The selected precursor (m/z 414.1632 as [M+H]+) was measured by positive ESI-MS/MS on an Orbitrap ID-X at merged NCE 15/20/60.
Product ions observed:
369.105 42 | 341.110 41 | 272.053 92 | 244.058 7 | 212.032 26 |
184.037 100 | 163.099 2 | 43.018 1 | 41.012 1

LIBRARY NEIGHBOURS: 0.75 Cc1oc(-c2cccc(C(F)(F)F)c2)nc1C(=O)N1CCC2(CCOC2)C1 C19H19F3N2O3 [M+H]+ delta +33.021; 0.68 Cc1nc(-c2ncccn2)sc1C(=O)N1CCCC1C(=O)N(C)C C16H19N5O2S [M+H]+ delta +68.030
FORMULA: C19H22F3N3O4
FRAGMENTS: 369.105 C17H16F3N2O4+, 341.110 C16H16F3N2O3+, 212.032 C10H5F3NO+, 184.037 C9H5F3N+
SMILES: COCCN(CC(=O)N(C)C)C(=O)c1nc(-c2cccc(C(F)(F)F)c2)oc1C
